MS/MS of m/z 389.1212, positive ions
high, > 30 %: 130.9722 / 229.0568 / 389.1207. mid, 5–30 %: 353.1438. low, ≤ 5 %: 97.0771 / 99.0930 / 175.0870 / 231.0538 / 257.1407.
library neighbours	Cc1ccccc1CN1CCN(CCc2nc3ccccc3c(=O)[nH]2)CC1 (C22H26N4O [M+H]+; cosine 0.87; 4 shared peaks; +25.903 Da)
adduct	[M+H]+
formula	C19H21ClN4OS
neutral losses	ClH (hydrogen chloride) to 353.1438
groups	tertiary amine; benzene ring; piperazine; thiophene; pyrimidine; aryl chloride
smiles	Cn1c(CN2CCN(Cc3ccc(Cl)s3)CC2)nc2ccccc2c1=O
instrument	Bruker timsTOF Pro 2
collision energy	20 eV
